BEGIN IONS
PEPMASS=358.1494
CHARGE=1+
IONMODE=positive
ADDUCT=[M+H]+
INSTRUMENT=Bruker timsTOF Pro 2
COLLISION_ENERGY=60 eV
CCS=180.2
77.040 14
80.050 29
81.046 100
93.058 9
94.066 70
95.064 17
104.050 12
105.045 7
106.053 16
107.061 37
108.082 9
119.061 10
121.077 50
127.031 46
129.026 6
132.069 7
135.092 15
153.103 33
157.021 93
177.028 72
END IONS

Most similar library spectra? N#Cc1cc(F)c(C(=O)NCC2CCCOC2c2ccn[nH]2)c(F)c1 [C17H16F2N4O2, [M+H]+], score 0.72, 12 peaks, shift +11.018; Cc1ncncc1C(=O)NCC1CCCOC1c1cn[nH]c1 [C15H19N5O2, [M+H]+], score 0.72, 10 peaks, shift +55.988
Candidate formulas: C15H18F3N5O2 (+2.4 ppm), C15H26F3NOS2 (+3.7 ppm), C10H21F2N7O3S (+7.4 ppm); 65 CHNOPSFCl formulas within 10 ppm
Molecular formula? C15H18F3N5O2
Candidate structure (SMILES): c1cnn(CC(F)(F)F)c1C(=O)NCC1CCCOC1c1cn[nH]c1
